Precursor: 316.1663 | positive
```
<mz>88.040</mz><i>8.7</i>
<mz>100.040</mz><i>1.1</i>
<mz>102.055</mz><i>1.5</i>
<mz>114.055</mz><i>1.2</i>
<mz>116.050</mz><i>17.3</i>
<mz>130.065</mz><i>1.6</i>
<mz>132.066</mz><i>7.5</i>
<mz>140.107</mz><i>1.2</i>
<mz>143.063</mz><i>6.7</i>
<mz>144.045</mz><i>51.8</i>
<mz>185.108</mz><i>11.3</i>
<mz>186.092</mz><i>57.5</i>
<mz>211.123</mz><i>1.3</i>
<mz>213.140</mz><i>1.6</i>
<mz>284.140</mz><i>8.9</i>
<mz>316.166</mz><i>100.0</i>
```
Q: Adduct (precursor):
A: [M+H]+
Q: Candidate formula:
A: C17H21N3O3
Q: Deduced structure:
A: CCCn1cc(C(=O)NC2CN(C(=O)OC)C2)c2ccccc21
Q: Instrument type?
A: Bruker timsTOF Pro 2
Q: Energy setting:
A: stepped 20/40/60 eV
Q: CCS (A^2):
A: 174.6
